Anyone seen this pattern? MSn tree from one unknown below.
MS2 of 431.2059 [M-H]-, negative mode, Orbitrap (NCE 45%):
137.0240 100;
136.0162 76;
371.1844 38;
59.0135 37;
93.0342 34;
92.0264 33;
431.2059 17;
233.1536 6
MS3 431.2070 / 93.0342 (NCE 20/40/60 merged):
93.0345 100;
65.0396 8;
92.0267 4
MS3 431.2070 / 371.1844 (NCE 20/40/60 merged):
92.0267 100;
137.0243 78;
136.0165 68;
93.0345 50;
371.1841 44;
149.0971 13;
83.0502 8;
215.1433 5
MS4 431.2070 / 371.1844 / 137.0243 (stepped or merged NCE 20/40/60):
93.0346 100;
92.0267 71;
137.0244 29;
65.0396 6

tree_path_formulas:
C24H31O7-, minus C18H26O6 gives C6H5O-
C24H31O7-, minus C2H4O2 gives C22H27O5-, minus C15H22O2 gives C7H5O3-
formula: C24H32O7
smiles: CC(=O)OC1CC(O)(C(C)C)C2C(OC(=O)c3ccc(O)cc3)CC3(C)OC3CC12C
